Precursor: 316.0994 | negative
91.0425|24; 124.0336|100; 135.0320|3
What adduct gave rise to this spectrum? [M-H]-
Exact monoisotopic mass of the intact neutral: 317.1063
Possible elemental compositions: C9H18ClF2N5O3 (+0.2 ppm), C17H16FNO4 (+1.1 ppm), C10H22ClFN3O3P (-1.4 ppm), C12H17ClFN5O2 (+3.8 ppm), C14H16N5O2P (+7.9 ppm); 53 CHNOPSFCl formulas within 10 ppm
Which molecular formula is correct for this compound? C17H16FNO4
Note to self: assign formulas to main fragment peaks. 124.0336 C7H5FO-, 91.0425 C6H5N-
Structure, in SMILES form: COC(=O)c1ccc(NC(=O)Cc2ccc(OC)c(F)c2)cc1
Annotated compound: methyl 4-[2-(3-fluoro-4-methoxyphenyl)acetamido]benzoate
Which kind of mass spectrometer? Bruker timsTOF Pro 2
CE: 60 eV
CCS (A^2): 192.1
